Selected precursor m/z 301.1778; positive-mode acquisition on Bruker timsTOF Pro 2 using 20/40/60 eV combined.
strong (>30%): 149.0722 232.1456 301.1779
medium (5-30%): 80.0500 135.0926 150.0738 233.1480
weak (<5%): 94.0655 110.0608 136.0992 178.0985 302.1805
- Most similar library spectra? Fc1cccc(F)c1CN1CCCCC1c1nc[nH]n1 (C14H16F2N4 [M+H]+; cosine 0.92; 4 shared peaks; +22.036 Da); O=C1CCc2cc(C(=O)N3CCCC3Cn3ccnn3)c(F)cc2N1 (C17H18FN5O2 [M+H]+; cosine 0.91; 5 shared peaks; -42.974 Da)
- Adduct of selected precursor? [M+H]+
- Elemental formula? C15H20N6O
- What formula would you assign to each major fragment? 232.1456 C13H18N3O+, 178.0985 C9H12N3O+, 149.0722 C8H9N2O+, 110.0608 C6H8NO+, 94.0655 C6H8N+, 80.0500 C5H6N+
- Report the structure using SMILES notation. Cn1nc(C(=O)N2CCCC(n3ccnn3)C2)cc1C1CC1
